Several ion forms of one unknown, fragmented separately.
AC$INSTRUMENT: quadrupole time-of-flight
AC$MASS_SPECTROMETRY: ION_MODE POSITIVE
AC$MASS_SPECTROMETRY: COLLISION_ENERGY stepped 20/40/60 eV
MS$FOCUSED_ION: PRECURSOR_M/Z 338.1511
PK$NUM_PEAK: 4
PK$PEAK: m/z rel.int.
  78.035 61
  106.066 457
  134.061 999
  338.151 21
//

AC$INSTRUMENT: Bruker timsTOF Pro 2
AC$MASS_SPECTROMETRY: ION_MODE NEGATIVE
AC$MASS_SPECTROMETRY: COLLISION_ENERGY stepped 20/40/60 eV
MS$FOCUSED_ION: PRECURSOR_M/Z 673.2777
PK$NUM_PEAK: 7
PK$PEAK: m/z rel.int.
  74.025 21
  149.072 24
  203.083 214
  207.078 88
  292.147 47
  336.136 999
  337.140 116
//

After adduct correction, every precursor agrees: 337.1438 from 338.1511 as [M+H]+; 337.1425 from 673.2777 as [2M-H]-.
FORMULA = C19H19N3O3
FRAGMENTS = from the [M+H]+ precursor, 134.061 C8H8NO+, 106.066 C7H8N+, 78.035 C5H4N+
SMILES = O=C(CCc1ccccn1)NC(Cc1c[nH]c2ccccc12)C(=O)O
